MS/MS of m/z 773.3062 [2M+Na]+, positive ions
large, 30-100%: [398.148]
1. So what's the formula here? C22H21N3O3
2. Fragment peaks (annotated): 398.148 C22H21N3NaO3+
3. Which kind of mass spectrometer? Bruker timsTOF Pro 2
4. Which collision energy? 40 eV
5. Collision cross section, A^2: 265.1
